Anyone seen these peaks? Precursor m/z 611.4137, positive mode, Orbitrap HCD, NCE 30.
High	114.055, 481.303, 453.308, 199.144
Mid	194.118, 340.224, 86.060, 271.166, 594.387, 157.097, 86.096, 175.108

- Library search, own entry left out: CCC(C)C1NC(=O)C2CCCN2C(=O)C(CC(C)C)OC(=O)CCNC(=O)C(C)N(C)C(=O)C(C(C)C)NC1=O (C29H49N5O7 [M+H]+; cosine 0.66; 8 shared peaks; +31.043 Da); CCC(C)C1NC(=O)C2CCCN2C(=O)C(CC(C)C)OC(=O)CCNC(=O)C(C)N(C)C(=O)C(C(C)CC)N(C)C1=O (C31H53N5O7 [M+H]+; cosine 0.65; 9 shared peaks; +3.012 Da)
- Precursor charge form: [M+NH4]+
- Which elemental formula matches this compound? C30H51N5O7
- Fragment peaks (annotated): 594.387 C30H52N5O7+, 86.096 C5H12N+
- What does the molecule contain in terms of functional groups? lactone; lactam; pyrrolidine
- Annotated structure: CCC(C)C1NC(=O)C2CCCN2C(=O)C(CC(C)C)OC(=O)CCNC(=O)C(C)N(C)C(=O)C(C(C)C)N(C)C1=O
- Substance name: Destruxin B
- In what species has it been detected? Metarhizium anisopliae, Alternaria brassicae
